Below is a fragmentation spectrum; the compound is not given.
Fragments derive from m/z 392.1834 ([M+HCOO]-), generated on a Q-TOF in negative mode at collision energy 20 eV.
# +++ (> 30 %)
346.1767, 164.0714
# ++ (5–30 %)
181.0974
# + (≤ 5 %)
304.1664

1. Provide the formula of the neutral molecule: C18H25N3O4
2. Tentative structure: COc1cc(C(=O)NCCC(=O)N2CCN(C(C)=O)CC2)ccc1C
